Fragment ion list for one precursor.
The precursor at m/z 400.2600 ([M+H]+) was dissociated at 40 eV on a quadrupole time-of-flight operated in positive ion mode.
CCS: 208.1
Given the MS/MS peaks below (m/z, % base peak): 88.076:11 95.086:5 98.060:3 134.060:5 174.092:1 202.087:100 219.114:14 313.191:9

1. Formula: C23H33N3O3
2. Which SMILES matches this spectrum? O=C(NCC1(N2CCOCC2)CCCCC1)c1ccc(CN2CCCC2=O)cc1
3. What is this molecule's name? N-{[1-(morpholin-4-yl)cyclohexyl]methyl}-4-[(2-oxopyrrolidin-1-yl)methyl]benzamide
